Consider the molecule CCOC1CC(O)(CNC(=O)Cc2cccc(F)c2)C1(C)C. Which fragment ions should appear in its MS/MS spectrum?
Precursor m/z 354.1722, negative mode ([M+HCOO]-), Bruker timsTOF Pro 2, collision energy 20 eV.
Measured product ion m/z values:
m/z | 262.1257 | 308.1678 | 192.0479 | 198.1129 | 109.0468 | 135.0250 | 126.0916 | 109.0509 | 152.0722
norm. int. | 1.000 | 0.823 | 0.380 | 0.220 | 0.194 | 0.044 | 0.038 | 0.032 | 0.025
